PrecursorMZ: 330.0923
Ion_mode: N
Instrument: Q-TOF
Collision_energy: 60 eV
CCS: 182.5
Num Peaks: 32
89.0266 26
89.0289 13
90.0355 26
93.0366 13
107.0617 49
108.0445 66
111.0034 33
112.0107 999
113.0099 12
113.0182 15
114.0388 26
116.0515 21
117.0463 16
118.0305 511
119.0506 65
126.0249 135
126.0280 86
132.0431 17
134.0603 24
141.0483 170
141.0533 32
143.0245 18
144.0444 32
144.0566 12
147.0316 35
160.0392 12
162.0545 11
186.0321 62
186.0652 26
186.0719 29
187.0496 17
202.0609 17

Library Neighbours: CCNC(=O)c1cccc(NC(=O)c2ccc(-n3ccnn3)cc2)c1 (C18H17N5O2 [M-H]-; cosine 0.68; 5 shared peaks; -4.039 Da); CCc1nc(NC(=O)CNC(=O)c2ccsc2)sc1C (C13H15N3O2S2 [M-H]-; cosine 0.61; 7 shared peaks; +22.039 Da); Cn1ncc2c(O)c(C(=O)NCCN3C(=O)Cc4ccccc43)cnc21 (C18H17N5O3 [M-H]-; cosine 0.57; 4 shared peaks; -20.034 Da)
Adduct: [M-H]-
Formula: C16H17N3O3S
Fragments: 141.0483 C6H9N2S-; 118.0305 C7H4NO-; 112.0107 C4H4N2S-
Smiles: CCc1nc(NC(=O)c2cccc3c2OC(C)C(=O)N3)sc1C
